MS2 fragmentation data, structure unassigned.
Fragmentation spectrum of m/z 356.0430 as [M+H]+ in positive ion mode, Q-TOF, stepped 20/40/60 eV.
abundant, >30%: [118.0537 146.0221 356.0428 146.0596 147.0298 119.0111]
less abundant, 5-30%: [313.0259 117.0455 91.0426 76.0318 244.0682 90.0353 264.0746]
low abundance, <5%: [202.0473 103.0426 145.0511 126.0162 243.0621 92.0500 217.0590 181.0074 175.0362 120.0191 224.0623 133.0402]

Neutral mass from [M+H]+: 356.0430 - 1.0073 = 355.0357 Da.
Mass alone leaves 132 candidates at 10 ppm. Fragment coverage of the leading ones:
C8H11F5N3O5P +0.2 ppm, 100%
C12H11Cl2N7O2 +1.7 ppm, 100%
C13H8F3N5O2S +1.8 ppm, 100%
C13H8F3N5O2S or C12H11Cl2N7O2? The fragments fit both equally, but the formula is C13H8F3N5O2S (+1.8 ppm, RDBE 11).
The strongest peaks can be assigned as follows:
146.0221 C6H3F3N+, loss of C7H6N4O2S
145.0511 C7H5N4+, loss of C6H4F3NO2S
Assign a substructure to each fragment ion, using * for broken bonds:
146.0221 *Nc1ccc(F)c(F)c1F
145.0511 *c1cccc(-n2cnnn2)c1
Final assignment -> 3-(1H-1,2,3,4-tetrazol-1-yl)-N-(2,3,4-trifluorophenyl)benzene-1-sulfonamide, C13H8F3N5O2S, O=S(=O)(Nc1ccc(F)c(F)c1F)c1cccc(-n2cnnn2)c1
